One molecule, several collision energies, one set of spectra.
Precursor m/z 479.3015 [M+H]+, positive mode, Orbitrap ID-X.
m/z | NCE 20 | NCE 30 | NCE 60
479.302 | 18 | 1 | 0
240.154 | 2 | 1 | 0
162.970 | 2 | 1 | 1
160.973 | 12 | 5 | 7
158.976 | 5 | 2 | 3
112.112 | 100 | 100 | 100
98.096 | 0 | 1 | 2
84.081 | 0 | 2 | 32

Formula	C28H38N4O3
Smiles	c1(-c2ccc(C)o2)cc(NC2CCN(C)CC2)c2cc(OC)c(OCCCN3CCCC3)cc2n1
